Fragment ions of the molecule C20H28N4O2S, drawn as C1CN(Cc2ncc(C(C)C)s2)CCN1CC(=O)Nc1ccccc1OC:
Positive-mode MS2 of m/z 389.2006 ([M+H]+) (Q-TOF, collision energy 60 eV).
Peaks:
above 30% of base peak	97.0770	98.0848	111.0928
5-30%	77.0397	79.0557	82.0668	83.0618	113.0432	120.0451	121.0532	128.0535	136.0766	140.0534	154.0689	160.0760	162.0557
Ion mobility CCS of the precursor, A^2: 201.1
